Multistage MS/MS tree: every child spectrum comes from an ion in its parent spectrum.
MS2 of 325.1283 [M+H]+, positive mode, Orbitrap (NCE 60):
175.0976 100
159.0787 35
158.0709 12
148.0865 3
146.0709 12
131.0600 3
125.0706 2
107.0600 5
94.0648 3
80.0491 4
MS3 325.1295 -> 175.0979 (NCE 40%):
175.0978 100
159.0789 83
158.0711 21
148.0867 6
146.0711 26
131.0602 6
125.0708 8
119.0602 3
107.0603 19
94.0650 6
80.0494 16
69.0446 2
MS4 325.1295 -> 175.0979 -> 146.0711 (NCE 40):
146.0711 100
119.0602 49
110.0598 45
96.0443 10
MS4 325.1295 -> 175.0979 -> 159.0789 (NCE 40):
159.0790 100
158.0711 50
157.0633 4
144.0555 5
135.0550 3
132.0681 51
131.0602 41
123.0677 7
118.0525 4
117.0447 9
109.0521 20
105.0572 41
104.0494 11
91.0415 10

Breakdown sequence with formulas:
C17H17N4O3+ -(C8H6O3)-> C9H11N4+ -(CH3N)-> C8H8N3+
C17H17N4O3+ -(C8H6O3)-> C9H11N4+ -(H2N)-> C9H9N3+
1. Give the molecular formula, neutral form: C17H16N4O3
2. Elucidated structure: COc1ccc(O)c(C(=O)NCc2ccc(-n3ccnc3)nc2)c1
